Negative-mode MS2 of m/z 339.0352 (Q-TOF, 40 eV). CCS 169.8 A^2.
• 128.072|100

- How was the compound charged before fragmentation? [M-H]-
- Write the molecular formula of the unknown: C14H17BrN2O3
- Anyone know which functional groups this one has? carboxylic acid, urea, benzene ring, piperidine, aryl bromide
- Structure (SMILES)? O=C(O)C1CCCN(C(=O)NCc2ccccc2Br)C1
